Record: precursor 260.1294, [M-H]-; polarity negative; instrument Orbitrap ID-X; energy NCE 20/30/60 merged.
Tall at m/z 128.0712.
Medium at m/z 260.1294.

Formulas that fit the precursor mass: C15H19NO3 (+0.7 ppm), C13H21F2NS (+1.5 ppm), C10H20ClN5O (+4.0 ppm), C9H20N5O2P (+4.7 ppm); 6 CHNOPSFCl formulas within 5 ppm. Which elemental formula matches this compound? C15H19NO3. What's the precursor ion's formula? C15H18NO3-. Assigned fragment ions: 128.0712 C6H10NO2-. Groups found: carboxylic acid, amide, benzene ring. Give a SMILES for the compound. Cc1cccc(CC(=O)NC2(C(=O)O)CCCC2)c1.
